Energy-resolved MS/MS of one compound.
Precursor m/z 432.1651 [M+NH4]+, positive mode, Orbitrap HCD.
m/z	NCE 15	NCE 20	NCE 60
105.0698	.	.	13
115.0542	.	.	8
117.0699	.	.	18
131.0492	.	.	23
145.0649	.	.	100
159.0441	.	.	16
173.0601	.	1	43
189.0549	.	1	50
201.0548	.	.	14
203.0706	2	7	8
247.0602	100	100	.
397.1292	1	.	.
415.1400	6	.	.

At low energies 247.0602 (C13H11O5+) dominates the spectrum; 145.0649 (C10H9O+) does so at high energies.
FORMULA: C22H22O8
CLASS: Lignans, neolignans and related compounds / Lignan lactones
NAME: beta-Peltatin
SMILES: COc1cc(C2c3cc4c(c(O)c3CC3COC(=O)C32)OCO4)cc(OC)c1OC
REPORTED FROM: Podophyllum peltatum, Sinopodophyllum hexandrum, Linum flavum and 29 more
